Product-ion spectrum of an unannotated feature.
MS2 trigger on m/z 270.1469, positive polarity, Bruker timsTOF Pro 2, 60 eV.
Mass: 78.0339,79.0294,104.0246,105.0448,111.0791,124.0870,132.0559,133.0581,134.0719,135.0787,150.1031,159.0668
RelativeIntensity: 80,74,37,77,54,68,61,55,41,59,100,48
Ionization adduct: [M+H]+. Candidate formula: C13H15N7. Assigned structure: CCc1nc2n(n1)CC(Nc1nccnc1C#N)CC2.
